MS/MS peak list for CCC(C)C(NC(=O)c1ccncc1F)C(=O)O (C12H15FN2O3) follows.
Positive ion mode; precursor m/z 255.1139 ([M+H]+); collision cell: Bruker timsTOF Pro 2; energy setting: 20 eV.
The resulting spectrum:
abundant:
255.1147 [C12H16FN2O3+] 209.1092 [C11H14FN2O+]
less abundant:
211.1245 [C11H16FN2O+] 98.0403 [C5H5FN+] 161.1075 [C10H13N2+]
low abundance:
189.1044
CCS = 163.2
